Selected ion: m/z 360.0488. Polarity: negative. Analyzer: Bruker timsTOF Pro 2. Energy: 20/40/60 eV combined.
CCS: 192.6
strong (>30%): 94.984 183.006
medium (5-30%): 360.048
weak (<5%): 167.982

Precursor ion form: [M-H]-. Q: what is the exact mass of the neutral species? 361.0555. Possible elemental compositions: C16H15N3O3S2 (+1.6 ppm), C12H21ClFNO4S2 (-6.6 ppm), C9H17F5NO4PS (+6.8 ppm), C16H12FN3O4S (+7.8 ppm); 128 CHNOPSFCl formulas within 10 ppm. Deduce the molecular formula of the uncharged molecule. C16H15N3O3S2. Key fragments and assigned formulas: 183.006 C7H7N2S2-; 167.982 C6H4N2S2-. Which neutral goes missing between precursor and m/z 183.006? C9H7NO3. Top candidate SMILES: n1c(N(C)C)sc2cc(C(=O)Nc3ccc4c(c3)OCCO4)sc12.
